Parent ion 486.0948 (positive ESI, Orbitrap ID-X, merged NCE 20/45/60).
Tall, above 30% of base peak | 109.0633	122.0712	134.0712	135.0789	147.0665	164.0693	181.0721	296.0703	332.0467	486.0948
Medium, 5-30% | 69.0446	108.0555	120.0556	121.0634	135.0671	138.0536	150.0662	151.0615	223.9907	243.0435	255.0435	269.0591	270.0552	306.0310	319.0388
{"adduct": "[M+H]+", "formula": "C20H17Cl2N9O2", "precursor_ion": "C20H18Cl2N9O2+", "fragments": "332.0467 C15H12Cl2N5+, 181.0721 C7H9N4O2+, 147.0665 C7H7N4+, 135.0789 C7H9N3+, 134.0712 C7H8N3+", "class": "Diazines / Pyrimidines and pyrimidine derivatives", "smiles": "n1c(NCCNc2ncc(-n3ccnc3)c(-c3ccc(Cl)cc3Cl)n2)ccc([N+](=O)[O-])c1N"}
